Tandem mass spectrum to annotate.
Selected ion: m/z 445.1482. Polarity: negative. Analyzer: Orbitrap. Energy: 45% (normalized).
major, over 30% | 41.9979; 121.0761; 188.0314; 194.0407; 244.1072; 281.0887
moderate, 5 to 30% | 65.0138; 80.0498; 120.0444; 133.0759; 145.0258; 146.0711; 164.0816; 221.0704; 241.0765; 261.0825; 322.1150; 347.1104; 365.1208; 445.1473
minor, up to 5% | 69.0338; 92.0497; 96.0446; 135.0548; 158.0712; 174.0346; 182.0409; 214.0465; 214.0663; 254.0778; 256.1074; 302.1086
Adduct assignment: [M-H]-. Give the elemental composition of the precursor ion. C22H20F3N4O3-. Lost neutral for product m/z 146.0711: C14H12F3NO3. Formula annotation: C22H21F3N4O3. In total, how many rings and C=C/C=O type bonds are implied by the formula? 13. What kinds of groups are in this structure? amide; benzene ring; piperidine; furan; pyrazole; trifluoromethyl. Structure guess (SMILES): O=C(NCc1ccco1)c1cc(C2CCN(C(=O)c3cccc(C(F)(F)F)c3)CC2)[nH]n1.
